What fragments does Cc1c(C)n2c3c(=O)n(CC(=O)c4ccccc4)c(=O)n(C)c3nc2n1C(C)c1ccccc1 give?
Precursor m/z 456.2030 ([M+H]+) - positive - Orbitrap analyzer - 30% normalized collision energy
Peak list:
Mass,height %,Annotation
105.0698,83,C8H9+
115.1230,14,
191.0929,6,
350.1250,4,C18H16N5O3+
352.1405,100,C18H18N5O3+
